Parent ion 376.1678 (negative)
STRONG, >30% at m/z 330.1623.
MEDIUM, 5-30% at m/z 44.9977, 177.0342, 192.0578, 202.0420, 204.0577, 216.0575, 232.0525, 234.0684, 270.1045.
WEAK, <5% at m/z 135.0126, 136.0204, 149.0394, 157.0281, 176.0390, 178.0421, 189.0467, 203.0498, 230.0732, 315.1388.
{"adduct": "[M+HCOO]-", "candidate_formulas": "C18H22FN3O2 (0.0 ppm), C10H24ClF2N7O (-0.9 ppm), C8H20F3N9O2 (+1.2 ppm), C13H22F5N3O (+3.9 ppm); 16 CHNOPSFCl formulas within 5 ppm", "formula": "C18H22FN3O2", "fragments": "330.1623 C18H21FN3O2-, 204.0577 C10H7FN3O-, 202.0420 C10H5FN3O-", "smiles": "COc1ccc2c(NC3CCOC4(CCCC4)C3)ncnc2c1F", "name": "8-fluoro-7-methoxy-N-{6-oxaspiro[4.5]decan-9-yl}quinazolin-4-amine", "instrument": "Orbitrap ID-X, MSn scans merged into one pseudo-MS2", "collision_energy": "merged NCE 15/20/40/60"}
